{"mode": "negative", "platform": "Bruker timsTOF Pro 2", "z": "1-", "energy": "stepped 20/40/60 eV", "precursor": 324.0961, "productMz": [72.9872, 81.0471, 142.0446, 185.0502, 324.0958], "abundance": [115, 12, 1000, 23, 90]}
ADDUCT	[M-H]-
CANDIDATE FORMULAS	C14H25Cl2NOS (0.0 ppm), C13H19N5OS2 (+0.8 ppm), C8H11F4N9O (+3.4 ppm); 58 CHNOPSFCl formulas within 10 ppm
FORMULA	C13H19N5OS2
SMILES	CCCc1nnc(NC(=O)NCC(C)c2ncc(C)s2)s1
